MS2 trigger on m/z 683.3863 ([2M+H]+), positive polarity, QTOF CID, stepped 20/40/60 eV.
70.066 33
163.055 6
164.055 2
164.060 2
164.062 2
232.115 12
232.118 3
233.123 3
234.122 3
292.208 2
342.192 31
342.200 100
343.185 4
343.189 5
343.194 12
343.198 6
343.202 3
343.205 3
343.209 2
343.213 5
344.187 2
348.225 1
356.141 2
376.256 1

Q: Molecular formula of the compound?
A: C20H24FN3O
Q: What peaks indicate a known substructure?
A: 70.066 = pyrrolinium (proline/pyrrolidine immonium)
Q: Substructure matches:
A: amide, benzene ring, pyrrolidine, pyrazole, aryl fluoride
Q: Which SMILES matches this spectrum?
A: Cc1nn(C)c(C)c1C1CCCN1C(=O)C1CC1c1cccc(F)c1
